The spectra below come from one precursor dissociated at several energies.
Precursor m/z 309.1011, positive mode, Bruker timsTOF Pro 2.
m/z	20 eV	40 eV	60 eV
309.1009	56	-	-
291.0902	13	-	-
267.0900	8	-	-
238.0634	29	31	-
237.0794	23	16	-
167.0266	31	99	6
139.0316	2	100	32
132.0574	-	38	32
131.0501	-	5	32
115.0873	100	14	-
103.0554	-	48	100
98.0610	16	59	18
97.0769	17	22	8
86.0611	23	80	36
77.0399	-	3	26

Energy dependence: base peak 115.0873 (C5H11N2O+) at low CE -> 103.0554 (C8H7+) at high CE.
Adduct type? [M+H]+
So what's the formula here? C15H17ClN2O3
Resolved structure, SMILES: O=C1CCN(C(=O)C2COc3ccc(Cl)cc3C2)CCN1
